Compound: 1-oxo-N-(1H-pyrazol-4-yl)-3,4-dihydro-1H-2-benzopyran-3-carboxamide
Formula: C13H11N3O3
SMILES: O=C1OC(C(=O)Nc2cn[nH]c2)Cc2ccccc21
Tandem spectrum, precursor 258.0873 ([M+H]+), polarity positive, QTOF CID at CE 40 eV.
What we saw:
77.0361 28
77.0390 114 C6H5+
82.0407 348 C3H4N3+
91.0541 517 C7H7+
103.0542 647 C8H7+
105.0333 72 C7H5O+
110.0358 175 C4H4N3O+
116.0480 30 C8H6N+
119.0490 550 C8H7O+
128.0515 30
129.0310 54
131.0495 999 C9H7O+
133.0287 285 C8H5O2+
135.0442 27 C8H7O2+
147.0424 27 C9H7O2+
157.0285 39 C10H5O2+
171.0547 46
198.0656 63 C11H8N3O+
